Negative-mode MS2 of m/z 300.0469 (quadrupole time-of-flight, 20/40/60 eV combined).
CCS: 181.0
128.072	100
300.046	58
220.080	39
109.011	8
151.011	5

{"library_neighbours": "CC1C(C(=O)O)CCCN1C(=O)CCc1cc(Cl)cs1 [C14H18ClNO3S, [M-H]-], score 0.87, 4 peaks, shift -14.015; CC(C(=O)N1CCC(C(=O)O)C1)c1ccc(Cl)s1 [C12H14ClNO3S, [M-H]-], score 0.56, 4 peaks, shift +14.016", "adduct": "[M-H]-", "formula": "C13H16ClNO3S", "fragments": "220.080 C12H14NOS-, 128.072 C6H10NO2-, 109.011 C6H5S-", "rdbe": "6", "groups": "carboxylic acid, amide, piperidine, thiophene, aryl chloride", "smiles": "O=C(O)C1CCCN(C(=O)CCc2cc(Cl)cs2)C1", "name": "1-[3-(4-chlorothiophen-2-yl)propanoyl]piperidine-3-carboxylic acid"}
